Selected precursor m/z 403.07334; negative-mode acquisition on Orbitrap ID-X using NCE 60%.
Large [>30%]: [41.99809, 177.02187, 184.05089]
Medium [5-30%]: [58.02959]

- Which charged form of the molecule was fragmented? [M+Cl]-
- Neutral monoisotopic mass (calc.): 368.1040
- Formulas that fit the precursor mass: C19H17ClN4O2 (-0.2 ppm), C16H20N2O6S (-0.7 ppm), C14H18Cl2N8 (+2.1 ppm), C17H21FN2O2S2 (+3.0 ppm), C9H23ClFN4O6P (+3.2 ppm); 66 CHNOPSFCl formulas within 5 ppm
- What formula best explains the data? C19H17ClN4O2
- Assign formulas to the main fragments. 184.05089 C10H6N3O-, 177.02187 C9H6ClN2-, 41.99809 CNO-
- Can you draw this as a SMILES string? NC(=O)CC(NC(=O)c1cn[nH]c1-c1ccccc1Cl)c1ccccc1
